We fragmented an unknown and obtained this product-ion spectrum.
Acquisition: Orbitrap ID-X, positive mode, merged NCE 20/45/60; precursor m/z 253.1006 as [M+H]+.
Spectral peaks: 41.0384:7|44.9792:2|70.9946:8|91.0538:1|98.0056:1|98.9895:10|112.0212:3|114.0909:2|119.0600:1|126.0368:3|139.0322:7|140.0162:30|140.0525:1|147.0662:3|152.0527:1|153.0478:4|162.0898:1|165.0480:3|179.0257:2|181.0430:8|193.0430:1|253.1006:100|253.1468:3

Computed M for [M+H]+: 253.1006 - 1.0073 = 252.0933
There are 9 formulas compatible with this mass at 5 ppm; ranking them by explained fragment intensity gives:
C12H16N2O2S +0.3 ppm, 94%
C7H17ClN6S +3.7 ppm, 64%
C9H17FN2O3S -4.2 ppm, 36%
Alternative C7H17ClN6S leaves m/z 165.0480 unexplained; C12H16N2O2S annotates it as C8H9N2S+.
Fragments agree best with C12H16N2O2S, which has 6 rings plus double bonds and a +0.3 ppm error.
Product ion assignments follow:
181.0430 C8H9N2OS+, loss of C4H8O
153.0478 C7H9N2S+, loss of C5H8O2
140.0162 C6H6NOS+, loss of C6H11NO
139.0322 C6H7N2S+, loss of C6H10O2
41.0384 C3H5+, loss of C9H12N2O2S
Match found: C12H16N2O2S / C1(N(C(=O)c2c(C)nsc2C)C2COC2)CC1
